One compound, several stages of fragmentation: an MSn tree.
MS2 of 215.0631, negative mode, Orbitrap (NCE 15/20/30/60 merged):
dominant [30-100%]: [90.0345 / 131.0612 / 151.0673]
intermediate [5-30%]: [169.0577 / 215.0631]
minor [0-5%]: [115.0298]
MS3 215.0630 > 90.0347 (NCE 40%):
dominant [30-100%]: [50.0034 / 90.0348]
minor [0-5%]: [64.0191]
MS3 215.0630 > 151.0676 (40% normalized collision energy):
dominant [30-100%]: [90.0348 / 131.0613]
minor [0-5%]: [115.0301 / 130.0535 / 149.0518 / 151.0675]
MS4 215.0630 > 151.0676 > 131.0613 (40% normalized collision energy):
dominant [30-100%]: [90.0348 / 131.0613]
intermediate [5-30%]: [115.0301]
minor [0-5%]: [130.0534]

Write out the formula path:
C9H9F2N2O2- -(C3H5F2NO2)-> C6H4N-
C9H9F2N2O2- -(CHFO2)-> C8H8FN2- -(FH)-> C8H7N2-
ADDUCT: [M-H]-
FORMULA: C9H10F2N2O2
SMILES: OC(=O)Cn1nc(C(F)F)c2c1CCC2
